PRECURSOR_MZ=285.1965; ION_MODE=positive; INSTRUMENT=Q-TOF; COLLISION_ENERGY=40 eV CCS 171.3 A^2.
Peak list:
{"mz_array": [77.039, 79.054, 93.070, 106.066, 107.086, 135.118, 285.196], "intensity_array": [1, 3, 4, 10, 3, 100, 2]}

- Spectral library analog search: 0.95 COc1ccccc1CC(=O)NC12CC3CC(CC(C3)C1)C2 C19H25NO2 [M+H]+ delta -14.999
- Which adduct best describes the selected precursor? [M+H]+
- MONOISOTOPIC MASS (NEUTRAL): 284.1889
- Formula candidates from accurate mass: C10H26ClFN6 (+0.3 ppm), C18H24N2O (+1.3 ppm), C15H25FN2O2 (-2.8 ppm), C13H24F4N2 (+5.8 ppm), C11H21FN8 (+6.7 ppm); 10 CHNOPSFCl formulas within 10 ppm
- State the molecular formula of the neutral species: C18H24N2O
- Structure, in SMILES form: CC(NC(=O)C12CC3CC(CC(C3)C1)C2)c1ccccn1
